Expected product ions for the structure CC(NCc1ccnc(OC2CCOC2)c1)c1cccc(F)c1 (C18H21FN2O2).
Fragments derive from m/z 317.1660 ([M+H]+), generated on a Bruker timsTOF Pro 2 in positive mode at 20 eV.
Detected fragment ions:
Big peaks (over 30%): 123.061, 125.071, 195.114, 317.166
Mid-size peaks (5 to 30%): 103.054, 247.125
Small peaks (up to 5%): 165.102
